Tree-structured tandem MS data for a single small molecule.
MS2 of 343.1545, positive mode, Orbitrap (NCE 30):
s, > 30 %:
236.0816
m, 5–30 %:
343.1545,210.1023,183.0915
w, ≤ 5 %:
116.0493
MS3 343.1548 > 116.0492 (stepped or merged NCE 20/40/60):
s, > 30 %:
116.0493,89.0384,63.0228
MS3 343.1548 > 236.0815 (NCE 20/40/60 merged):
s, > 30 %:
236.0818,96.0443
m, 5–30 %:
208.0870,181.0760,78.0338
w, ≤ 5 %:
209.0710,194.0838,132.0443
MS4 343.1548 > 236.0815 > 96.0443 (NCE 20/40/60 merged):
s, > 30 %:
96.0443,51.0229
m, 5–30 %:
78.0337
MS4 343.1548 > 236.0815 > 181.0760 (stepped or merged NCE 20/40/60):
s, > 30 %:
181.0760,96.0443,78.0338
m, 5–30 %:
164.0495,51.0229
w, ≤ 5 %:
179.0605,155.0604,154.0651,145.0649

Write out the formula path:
C21H19N4O+ -(C13H13N3O)-> C8H6N+
C21H19N4O+ -(C7H9N)-> C14H10N3O+ -(C2HNO)-> C12H9N2+
- So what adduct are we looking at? [M+H]+
- Neutral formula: C21H18N4O
- What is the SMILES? O=C(NCc1ccccc1)Nc1c(-c2ccccc2)nc2ccccn12
- Molecule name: 1-BENZYL-3-{2-PHENYLIMIDAZO[1,2-A]PYRIDIN-3-YL}UREA
